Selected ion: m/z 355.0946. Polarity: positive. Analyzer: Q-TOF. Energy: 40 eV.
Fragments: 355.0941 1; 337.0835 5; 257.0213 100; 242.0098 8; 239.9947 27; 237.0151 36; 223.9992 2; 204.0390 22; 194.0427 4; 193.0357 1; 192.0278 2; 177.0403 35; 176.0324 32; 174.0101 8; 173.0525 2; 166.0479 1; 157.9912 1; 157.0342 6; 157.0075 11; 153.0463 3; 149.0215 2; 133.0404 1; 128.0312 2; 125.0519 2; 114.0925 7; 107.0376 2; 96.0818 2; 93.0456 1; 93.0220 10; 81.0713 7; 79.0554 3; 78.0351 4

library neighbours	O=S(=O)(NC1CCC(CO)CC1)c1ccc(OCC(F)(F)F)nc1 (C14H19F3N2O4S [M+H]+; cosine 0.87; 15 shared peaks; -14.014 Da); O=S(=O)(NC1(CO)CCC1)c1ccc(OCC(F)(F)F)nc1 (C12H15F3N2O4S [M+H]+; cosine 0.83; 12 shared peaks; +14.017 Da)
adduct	[M+H]+
candidate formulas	C10H19ClN6O4S (-1.1 ppm), C13H17F3N2O4S (+3.4 ppm), C15H18ClF3O4 (+7.8 ppm), C16H11F5N4 (-8.7 ppm); 126 CHNOPSFCl formulas within 10 ppm
formula	C13H17F3N2O4S
smiles	O=S(=O)(NC1CCCCC1O)c1ccc(OCC(F)(F)F)nc1
